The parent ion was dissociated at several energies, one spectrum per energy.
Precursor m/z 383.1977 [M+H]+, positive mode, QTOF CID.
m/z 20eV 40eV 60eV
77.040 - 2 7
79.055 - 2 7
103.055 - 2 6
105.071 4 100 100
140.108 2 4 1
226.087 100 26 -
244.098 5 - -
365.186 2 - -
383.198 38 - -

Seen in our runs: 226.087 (C14H12NO2+) tops the low-energy scan, 105.071 (C8H9+) tops the high-energy scan.
Question: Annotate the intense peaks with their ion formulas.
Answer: 226.087 C14H12NO2+, 105.071 C8H9+
Question: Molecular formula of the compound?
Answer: C22H26N2O4
Question: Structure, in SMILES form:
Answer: Cc1cccc(Cn2cccc(C(=O)N3CCCCC3CCC(=O)O)c2=O)c1
